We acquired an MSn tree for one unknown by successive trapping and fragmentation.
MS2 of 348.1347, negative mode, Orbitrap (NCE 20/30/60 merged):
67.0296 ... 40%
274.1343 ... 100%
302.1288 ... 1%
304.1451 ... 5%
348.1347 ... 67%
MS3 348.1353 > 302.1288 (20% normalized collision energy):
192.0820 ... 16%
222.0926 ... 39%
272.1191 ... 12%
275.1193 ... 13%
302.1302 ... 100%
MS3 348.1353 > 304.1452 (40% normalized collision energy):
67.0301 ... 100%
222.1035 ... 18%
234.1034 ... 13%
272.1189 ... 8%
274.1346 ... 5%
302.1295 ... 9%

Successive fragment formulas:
C20H18N3O3- -(CH2O2)-> C19H16N3O-
C20H18N3O3- -(CO2)-> C19H18N3O-
adduct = [M-H]-
formula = C20H19N3O3
name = rac-(2R,3R)-2-(5-{3-[(1H-pyrazol-1-yl)methyl]phenyl}pyridin-3-yl)oxolane-3-carboxylic acid
smiles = O=C(O)C1CCOC1c1cncc(-c2cccc(Cn3cccn3)c2)c1
